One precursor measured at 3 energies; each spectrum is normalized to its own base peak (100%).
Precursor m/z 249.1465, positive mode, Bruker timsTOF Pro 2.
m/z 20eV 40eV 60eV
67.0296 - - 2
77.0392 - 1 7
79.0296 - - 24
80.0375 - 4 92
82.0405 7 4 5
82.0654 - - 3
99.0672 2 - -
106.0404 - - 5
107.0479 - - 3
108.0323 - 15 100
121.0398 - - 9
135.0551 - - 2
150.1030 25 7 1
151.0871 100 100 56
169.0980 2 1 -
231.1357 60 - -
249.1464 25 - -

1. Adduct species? [M+H]+
2. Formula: C11H16N6O
3. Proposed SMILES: [nH]1cnnc1CNC(=O)c1cc(CC(C)C)n[nH]1
